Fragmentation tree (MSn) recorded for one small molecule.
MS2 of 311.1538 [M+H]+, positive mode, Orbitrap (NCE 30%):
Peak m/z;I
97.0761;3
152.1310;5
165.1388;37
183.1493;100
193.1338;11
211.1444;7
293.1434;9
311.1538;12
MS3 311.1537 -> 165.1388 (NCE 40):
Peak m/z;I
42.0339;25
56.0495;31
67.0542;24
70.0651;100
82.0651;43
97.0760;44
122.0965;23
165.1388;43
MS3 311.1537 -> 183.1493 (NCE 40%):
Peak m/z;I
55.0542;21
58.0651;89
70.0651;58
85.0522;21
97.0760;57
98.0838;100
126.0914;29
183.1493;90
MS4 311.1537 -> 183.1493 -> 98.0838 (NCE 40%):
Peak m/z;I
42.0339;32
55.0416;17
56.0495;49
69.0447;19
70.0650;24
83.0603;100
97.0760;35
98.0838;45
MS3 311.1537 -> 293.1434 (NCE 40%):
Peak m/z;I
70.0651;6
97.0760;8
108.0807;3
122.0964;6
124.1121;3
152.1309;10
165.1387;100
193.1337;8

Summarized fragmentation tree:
C14H23N4O2S+ -(C4H6N2O2S)-> C10H17N2+
C14H23N4O2S+ -(C4H4N2OS)-> C10H19N2O+ -(C5H9O)-> C5H10N2+
C14H23N4O2S+ -(H2O)-> C14H21N4OS+
- Formula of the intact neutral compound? C14H22N4O2S
- SMILES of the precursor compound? O=C(CN1CCN(CC(O)C2CC2)CC1)Nc1nccs1
